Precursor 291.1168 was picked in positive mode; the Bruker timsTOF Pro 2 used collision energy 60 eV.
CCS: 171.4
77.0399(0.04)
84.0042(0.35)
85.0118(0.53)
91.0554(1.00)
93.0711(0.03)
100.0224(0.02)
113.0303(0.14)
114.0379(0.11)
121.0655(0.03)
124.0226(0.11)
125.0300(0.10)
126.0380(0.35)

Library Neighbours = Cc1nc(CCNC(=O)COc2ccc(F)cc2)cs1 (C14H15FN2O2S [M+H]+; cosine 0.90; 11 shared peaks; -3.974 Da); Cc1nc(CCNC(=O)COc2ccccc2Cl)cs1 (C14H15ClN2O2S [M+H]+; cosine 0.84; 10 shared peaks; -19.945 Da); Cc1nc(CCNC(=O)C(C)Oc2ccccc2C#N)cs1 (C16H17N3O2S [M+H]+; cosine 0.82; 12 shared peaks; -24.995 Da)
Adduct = [M+H]+
Neutral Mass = 290.1089
Formula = C15H18N2O2S
Diagnostic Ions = 77.0399 = phenyl
Groups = amide, benzene ring, thiazole
Smiles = Cc1nc(CCNC(=O)COc2ccccc2C)cs1
Name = N-[2-(2-methyl-1,3-thiazol-4-yl)ethyl]-2-(2-methylphenoxy)acetamide
